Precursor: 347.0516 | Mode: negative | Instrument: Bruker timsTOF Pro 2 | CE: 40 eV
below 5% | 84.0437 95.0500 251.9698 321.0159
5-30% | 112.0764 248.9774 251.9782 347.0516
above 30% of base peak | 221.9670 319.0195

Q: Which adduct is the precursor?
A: [M-H]-
Q: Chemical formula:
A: C15H17BrN4O
Q: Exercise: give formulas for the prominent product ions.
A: 319.0195 C13H12BrN4O-; 248.9774 C9H6BrN4-; 221.9670 C8H5BrN3-; 112.0764 C6H10NO-; 84.0437 C4H6NO-
Q: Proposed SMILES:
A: CC1(C(=O)NCc2nc(-c3ccc(Br)cc3)n[nH]2)CCC1
